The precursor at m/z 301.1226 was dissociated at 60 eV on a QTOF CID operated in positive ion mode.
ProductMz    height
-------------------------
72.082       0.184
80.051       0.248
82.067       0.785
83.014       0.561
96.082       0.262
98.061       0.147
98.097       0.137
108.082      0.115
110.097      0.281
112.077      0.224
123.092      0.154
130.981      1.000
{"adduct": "[M+H]+", "neutral_mass": "300.1144", "precursor_ion": "C13H21N2O4S+", "fragments": "130.981 C4H3O3S+; 123.092 C7H11N2+; 112.077 C6H10NO+; 110.097 C7H12N+; 96.082 C6H10N+; 82.067 C5H8N+; 80.051 C5H6N+; 72.082 C4H10N+", "formula": "C13H20N2O4S", "rdbe": "5", "groups": "tertiary amine, sulfonamide, piperidine, morpholine, furan", "smiles": "CCN1CCC2OCCN(S(=O)(=O)c3ccco3)C2C1"}
